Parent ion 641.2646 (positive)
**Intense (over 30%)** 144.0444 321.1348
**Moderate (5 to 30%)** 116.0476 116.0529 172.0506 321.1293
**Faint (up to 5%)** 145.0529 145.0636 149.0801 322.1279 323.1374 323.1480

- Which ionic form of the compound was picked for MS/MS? [2M+H]+
- What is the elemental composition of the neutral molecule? C18H16N4O2
- Determine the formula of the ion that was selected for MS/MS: C36H33N8O4+
- Key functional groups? amide; phenol; benzene ring
- Compound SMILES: O=C(c1cccc(-n2ccnn2)c1)N1CCCc2cccc(O)c21
- Instrument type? Bruker timsTOF Pro 2
- Energy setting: 60 eV
- Collision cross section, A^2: 245.8
